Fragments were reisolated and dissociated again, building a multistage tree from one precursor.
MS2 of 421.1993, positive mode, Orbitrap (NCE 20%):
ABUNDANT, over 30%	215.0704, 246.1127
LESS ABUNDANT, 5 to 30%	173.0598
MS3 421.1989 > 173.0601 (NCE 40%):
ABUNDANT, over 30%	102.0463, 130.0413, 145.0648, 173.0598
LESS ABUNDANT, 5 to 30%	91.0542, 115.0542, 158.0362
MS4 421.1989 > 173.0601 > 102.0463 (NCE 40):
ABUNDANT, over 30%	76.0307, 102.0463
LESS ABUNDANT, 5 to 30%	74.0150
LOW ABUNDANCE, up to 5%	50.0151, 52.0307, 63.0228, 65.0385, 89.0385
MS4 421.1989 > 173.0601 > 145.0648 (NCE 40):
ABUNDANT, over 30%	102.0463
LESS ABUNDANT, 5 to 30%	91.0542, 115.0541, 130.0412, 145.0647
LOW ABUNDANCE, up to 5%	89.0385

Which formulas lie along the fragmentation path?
C22H25N6O3+ -(C11H16N6O)-> C11H9O2+ -(C3H3O2)-> C8H6+
C22H25N6O3+ -(C11H16N6O)-> C11H9O2+ -(CO)-> C10H9O+
Fragmented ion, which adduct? [M+H]+. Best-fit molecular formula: C22H24N6O3. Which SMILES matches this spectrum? c1(C2C(C(=O)NCc3nnnn3-c3ccccc3)CCC(=O)N2C)ccc(OC)cc1.
